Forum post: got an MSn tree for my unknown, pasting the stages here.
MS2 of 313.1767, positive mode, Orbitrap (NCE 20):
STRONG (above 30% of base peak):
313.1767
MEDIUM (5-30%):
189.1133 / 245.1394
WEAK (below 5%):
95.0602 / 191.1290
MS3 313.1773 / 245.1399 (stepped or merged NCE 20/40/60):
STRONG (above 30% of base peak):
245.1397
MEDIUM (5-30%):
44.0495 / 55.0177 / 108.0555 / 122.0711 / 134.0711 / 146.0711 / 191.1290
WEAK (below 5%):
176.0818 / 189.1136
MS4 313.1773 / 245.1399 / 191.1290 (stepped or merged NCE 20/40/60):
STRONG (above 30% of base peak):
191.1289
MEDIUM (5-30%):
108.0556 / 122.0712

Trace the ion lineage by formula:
C16H21N6O+, minus C3H4N2 gives C13H17N4O+, minus C3H2O gives C10H15N4+
Adduct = [M+H]+
Formula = C16H20N6O
Smiles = CC(C(=O)N1CC2CN(c3ncccn3)CC2C1)n1cccn1
